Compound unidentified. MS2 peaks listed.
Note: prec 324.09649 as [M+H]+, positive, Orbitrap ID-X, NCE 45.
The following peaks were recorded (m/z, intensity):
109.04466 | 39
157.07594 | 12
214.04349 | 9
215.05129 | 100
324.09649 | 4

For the [M+H]+ case the neutral comes to 324.09649 - 1.0073 = 323.0892 Da.
Mass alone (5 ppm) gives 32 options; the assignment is C18H14FN3S, error -0.1 ppm, RDBE 13.
With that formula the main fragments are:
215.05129 C11H9N3S+, loss of C7H6F
214.04349 C11H8N3S+, loss of C7H7F
109.04466 C7H6F+, loss of C11H9N3S; fluorobenzyl
Substructures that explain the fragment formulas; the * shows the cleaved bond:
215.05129 *Sc1nnc2cc(C)c3ccccc3n12
214.04349 *Sc1nnc2cc(C)c3ccccc3n12
109.04466 *Cc1ccccc1F
Pretty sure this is Fc1ccccc1CSc1nnc2cc(C)c3ccccc3n12 - formula checks out as C18H14FN3S.
